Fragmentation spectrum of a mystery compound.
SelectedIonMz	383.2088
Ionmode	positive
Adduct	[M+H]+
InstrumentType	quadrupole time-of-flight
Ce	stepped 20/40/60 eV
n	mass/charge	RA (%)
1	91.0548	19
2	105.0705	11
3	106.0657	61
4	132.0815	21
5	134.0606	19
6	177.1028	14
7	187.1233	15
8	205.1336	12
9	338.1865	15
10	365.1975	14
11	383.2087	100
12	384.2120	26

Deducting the [M+H]+ adduct from the precursor gives 383.2088 - 1.0073 = 382.2015 Da.
The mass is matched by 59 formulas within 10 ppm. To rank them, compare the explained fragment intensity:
C18H27FN4O4 -0.3 ppm, 89%
C14H26N10OS +0.9 ppm, 89%
C21H26N4O3 +2.7 ppm, 89%
C16H27ClN8O +4.9 ppm, 89%
Parsimony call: C21H26N4O3 (+2.7 ppm, RDBE 11) beats C18H27FN4O4, which covers the fragments equally but needs more heteroatom kinds.
Product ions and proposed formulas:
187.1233 C12H15N2+, loss of C9H12N2O3
134.0606 C8H8NO+, loss of C13H19N3O2
132.0815 C9H10N+, loss of C12H17N3O3
106.0657 C7H8N+, loss of C14H19N3O3
91.0548 C7H7+, loss of C14H20N4O3; benzyl/tropylium
Everything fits NC(=O)C(c1ccccc1)N1CCN(C(C(N)=O)c2ccccc2)CC(O)C1, a C21H26N4O3 molecule.
